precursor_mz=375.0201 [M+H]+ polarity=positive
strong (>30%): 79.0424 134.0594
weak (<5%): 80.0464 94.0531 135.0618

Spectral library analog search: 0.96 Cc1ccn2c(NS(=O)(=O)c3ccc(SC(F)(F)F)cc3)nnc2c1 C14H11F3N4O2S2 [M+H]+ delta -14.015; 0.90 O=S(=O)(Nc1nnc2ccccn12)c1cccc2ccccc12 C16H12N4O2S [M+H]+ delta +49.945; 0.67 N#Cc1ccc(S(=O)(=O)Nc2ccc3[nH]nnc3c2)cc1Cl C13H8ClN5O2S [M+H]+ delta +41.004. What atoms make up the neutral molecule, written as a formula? C13H9F3N4O2S2. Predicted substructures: sulfonamide, thioether, benzene ring, pyridine, trifluoromethyl. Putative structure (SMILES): O=S(=O)(Nc1nnc2ccccn12)c1ccc(SC(F)(F)F)cc1. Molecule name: N-{[1,2,4]triazolo[4,3-a]pyridin-3-yl}-4-[(trifluoromethyl)sulfanyl]benzene-1-sulfonamide. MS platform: Bruker timsTOF Pro 2. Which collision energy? 60 eV. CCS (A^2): 178.6.
